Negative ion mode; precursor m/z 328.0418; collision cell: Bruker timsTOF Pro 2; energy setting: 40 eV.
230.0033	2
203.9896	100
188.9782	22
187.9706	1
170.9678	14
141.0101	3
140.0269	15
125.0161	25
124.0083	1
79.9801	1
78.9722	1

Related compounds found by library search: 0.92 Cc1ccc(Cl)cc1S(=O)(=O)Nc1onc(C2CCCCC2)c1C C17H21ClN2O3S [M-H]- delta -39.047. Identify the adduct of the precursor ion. [M-H]-. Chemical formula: C14H16ClNO4S. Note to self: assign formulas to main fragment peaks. 203.9896 C7H7ClNO2S-; 188.9782 C7H6ClO2S-; 170.9678 C7H4ClOS-; 125.0161 C7H6Cl-. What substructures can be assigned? carboxylic acid, sulfonamide, benzene ring, pyrrolidine, aryl chloride. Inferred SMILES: Cc1cc(Cl)ccc1S(=O)(=O)N1CC2CC1(C(=O)O)C2C.
